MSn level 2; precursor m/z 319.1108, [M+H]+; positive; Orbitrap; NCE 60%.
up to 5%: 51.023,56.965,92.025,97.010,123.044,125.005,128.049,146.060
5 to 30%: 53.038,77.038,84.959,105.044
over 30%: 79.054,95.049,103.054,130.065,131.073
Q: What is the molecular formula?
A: C16H18N2O3S
Q: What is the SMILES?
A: COc1ccccc1S(=O)(=O)NC1Cc2ccccc2C1N
